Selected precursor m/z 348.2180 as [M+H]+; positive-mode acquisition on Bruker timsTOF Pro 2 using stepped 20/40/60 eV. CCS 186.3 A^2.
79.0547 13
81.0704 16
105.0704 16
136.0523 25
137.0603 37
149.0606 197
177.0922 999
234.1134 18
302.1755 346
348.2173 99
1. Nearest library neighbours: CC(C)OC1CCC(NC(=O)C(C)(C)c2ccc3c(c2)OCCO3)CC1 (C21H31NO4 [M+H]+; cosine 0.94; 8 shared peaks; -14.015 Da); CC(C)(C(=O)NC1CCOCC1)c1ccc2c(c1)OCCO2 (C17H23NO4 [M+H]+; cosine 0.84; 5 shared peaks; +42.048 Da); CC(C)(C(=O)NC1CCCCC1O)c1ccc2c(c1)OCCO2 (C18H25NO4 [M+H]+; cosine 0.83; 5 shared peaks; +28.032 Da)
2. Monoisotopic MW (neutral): 347.2097
3. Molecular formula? C20H29NO4
4. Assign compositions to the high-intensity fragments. 302.1755 C18H24NO3+; 177.0922 C11H13O2+; 149.0606 C9H9O2+
5. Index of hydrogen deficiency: 7
6. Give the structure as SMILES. CCOC1CC(CCNC(=O)C(C)(C)c2ccc3c(c2)OCCO3)C1
